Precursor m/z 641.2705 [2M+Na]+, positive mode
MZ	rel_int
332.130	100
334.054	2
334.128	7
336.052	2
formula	C16H23NO3S
precursor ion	C32H46N2NaO6S2+
instrument	Bruker timsTOF Pro 2
collision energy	40 eV
ccs	253.6
